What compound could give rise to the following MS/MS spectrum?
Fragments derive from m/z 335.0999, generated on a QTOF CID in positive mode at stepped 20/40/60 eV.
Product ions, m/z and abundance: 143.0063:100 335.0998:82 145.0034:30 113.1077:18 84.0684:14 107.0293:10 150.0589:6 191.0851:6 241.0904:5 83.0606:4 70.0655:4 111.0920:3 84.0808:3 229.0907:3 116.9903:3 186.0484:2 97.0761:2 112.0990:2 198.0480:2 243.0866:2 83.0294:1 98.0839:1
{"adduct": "[M+H]+", "neutral_mass": "334.0918", "precursor_ion": "C14H21ClFN2O2S+", "fragments": "143.0063 C7H5ClF+; 113.1077 C6H13N2+; 84.0684 C4H8N2+", "formula": "C14H20ClFN2O2S", "smiles": "O=S(C)(=O)CCN1CCN(Cc2ccc(Cl)c(F)c2)CC1"}
